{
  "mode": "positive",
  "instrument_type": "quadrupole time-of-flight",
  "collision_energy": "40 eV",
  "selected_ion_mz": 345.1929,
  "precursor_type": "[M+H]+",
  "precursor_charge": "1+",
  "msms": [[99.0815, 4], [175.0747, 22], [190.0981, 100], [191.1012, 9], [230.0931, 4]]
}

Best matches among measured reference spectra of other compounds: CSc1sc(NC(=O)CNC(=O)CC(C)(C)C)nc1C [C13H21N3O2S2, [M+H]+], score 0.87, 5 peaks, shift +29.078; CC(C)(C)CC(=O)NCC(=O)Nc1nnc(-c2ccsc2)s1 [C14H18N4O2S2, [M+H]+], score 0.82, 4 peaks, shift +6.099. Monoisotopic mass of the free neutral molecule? 344.1848. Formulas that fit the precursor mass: C18H24N4O3 (+2.3 ppm), C15H31ClF2N2S (-2.4 ppm), C14H29FO8 (+2.8 ppm), C18H32O2S2 (+3.6 ppm), C15H28ClF3N2O (+4.1 ppm); 41 CHNOPSFCl formulas within 10 ppm. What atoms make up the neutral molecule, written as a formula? C18H24N4O3. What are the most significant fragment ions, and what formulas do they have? 230.0931 C12H12N3O2+; 190.0981 C10H12N3O+; 99.0815 C6H11O+. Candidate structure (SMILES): COc1ccccc1-c1cc(NC(=O)CNC(=O)CC(C)(C)C)[nH]n1.
